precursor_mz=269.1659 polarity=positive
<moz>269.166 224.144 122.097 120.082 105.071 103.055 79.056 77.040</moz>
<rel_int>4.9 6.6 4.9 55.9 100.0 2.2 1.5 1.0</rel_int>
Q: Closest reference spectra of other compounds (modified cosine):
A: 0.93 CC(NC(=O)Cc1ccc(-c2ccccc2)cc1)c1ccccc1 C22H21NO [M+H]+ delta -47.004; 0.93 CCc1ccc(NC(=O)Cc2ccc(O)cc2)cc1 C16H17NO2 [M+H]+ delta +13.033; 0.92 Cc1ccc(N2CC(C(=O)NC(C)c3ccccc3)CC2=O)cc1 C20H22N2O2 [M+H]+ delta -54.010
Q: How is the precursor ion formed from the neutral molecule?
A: [M+H]+
Q: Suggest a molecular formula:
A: C17H20N2O
Q: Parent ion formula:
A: C17H21N2O+
Q: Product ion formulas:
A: 224.144 C16H18N+, 122.097 C8H12N+, 120.082 C8H10N+, 105.071 C8H9+
Q: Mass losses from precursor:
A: CH3NO (formamide (or NH3 + CO)) to 224.144
Q: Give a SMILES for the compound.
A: Cc1ccc(CNC(=O)C(N)Cc2ccccc2)cc1
Q: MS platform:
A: Bruker timsTOF Pro 2
Q: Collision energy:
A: 20 eV
Q: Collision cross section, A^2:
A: 169.6
